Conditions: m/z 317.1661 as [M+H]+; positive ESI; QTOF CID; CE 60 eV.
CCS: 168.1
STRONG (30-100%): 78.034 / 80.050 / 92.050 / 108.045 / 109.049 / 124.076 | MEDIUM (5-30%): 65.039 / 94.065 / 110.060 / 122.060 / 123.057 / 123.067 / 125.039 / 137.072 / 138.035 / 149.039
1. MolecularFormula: C18H21FN2O2
2. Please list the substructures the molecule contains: methoxy; secondary amine; benzene ring; pyridine; aryl fluoride
3. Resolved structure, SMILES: CC1(C)CC(NCc2ccc(OC)nc2)c2ccc(F)cc2O1
4. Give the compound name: 7-fluoro-N-[(6-methoxypyridin-3-yl)methyl]-2,2-dimethyl-3,4-dihydro-2H-1-benzopyran-4-amine
